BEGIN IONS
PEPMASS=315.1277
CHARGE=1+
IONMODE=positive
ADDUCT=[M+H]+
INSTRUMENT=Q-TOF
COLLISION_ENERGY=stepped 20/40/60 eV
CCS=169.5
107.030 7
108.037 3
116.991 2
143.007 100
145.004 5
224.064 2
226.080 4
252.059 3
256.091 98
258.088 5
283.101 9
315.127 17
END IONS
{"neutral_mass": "314.1197", "precursor_ion": "C15H21ClFN2O2+", "formula": "C15H20ClFN2O2", "smiles": "CNC(=O)C1(COC)CCCN1Cc1cccc(Cl)c1F", "name": "1-[(3-chloro-2-fluorophenyl)methyl]-2-(methoxymethyl)-N-methylpyrrolidine-2-carboxamide"}
